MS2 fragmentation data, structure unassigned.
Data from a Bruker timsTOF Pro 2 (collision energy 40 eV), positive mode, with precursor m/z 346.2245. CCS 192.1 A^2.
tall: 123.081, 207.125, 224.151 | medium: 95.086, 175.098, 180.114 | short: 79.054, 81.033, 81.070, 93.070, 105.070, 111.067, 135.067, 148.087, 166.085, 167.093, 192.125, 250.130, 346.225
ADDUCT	[M+H]+
FORMULA	C18H27N5O2
SMILES	COC1CC(CNC(=O)C=C2CCCCC2)N(c2cc(N)ncn2)C1
